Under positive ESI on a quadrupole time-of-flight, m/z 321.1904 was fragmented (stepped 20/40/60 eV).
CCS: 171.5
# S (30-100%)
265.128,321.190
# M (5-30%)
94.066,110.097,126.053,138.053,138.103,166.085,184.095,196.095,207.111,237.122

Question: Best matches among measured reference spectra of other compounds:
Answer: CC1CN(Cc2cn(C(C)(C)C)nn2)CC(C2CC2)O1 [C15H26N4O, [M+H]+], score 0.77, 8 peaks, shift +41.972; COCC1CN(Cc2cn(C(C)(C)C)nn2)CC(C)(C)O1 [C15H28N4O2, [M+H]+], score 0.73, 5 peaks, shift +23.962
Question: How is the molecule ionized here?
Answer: [M+H]+
Question: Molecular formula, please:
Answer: C14H23F3N4O
Question: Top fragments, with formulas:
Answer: 265.128 C10H16F3N4O+, 196.095 C8H13F3NO+, 184.095 C7H13F3NO+, 166.085 C7H11F3N+, 138.053 C5H7F3N+, 126.053 C4H7F3N+, 110.097 C7H12N+
Question: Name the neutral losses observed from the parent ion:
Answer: C4H8 (butene) to 265.128
Question: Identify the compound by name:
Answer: rac-[(2R,3S)-1-[(1-tert-butyl-1H-1,2,3-triazol-4-yl)methyl]-2-(trifluoromethyl)piperidin-3-yl]methanol
Question: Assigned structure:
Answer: CC(C)(C)n1cc(CN2CCCC(CO)C2C(F)(F)F)nn1
